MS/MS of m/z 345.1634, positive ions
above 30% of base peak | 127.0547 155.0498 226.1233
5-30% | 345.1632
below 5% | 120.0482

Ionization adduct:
[M+H]+
Molecular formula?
C19H24N2O2S
Assigned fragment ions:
226.1233 C15H16NO+; 155.0498 C11H7O+; 127.0547 C10H7+
Can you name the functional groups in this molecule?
amide, tertiary amine, benzene ring
Report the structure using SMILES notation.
c1ccc2ccccc2c1C(=O)NCC(C)(C)N1CCS(=O)CC1
MS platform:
Bruker timsTOF Pro 2
Energy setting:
20/40/60 eV combined
CCS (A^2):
184.4
